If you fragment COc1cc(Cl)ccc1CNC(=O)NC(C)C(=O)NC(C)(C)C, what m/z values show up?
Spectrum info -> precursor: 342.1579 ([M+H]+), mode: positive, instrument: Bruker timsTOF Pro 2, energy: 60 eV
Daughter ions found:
155.026;11.9 <C8H8ClO+>
125.016;100.0 <C7H6Cl+>
99.000;10.6 <C5H4Cl+>
91.054;4.0 <C7H7+>
89.039;20.2 <C7H5+>
70.029;3.8 <C3H4NO+>
CCS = 184.4
